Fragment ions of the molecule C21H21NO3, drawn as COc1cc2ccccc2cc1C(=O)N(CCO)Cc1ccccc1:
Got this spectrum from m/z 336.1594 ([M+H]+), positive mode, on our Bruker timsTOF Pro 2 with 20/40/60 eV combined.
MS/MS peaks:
(91.054 25)
(120.081 6)
(127.055 30)
(129.070 6)
(131.086 14)
(134.097 7)
(142.042 8)
(155.049 2)
(170.037 7)
(180.103 3)
(185.060 100)
(336.160 3)
